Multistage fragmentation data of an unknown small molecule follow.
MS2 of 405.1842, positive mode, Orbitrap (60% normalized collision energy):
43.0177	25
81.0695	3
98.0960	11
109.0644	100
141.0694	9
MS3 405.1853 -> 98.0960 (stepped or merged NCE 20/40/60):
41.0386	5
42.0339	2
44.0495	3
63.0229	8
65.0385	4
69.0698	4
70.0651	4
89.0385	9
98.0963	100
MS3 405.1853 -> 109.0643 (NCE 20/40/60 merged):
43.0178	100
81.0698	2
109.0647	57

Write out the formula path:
C21H29N2O4S+ -(C15H17NO4S)-> C6H12N+
C21H29N2O4S+ -(C14H20N2O3S)-> C7H9O+
1. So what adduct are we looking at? [M+H]+
2. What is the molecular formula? C21H28N2O4S
3. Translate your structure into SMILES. CC(=O)c1cccc(S(=O)(=O)NCC2CCN(Cc3cc(C)oc3C)CC2)c1
